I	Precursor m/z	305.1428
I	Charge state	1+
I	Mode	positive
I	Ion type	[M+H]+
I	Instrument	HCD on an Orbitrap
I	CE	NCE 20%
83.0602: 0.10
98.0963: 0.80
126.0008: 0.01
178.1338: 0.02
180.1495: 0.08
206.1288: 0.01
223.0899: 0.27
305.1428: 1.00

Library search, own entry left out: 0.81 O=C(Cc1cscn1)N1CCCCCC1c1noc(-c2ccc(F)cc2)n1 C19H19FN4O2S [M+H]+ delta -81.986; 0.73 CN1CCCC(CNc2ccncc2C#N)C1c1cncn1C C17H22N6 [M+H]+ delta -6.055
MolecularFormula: C15H20N4OS
Major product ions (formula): 223.0899 C11H15N2OS+; 180.1495 C10H18N3+; 98.0963 C6H12N+; 83.0602 C4H7N2+
Proposed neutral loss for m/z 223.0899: C4H6N2
Any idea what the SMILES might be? Cc1nccn1CC1CCN(C(=O)Nc2cccs2)CC1
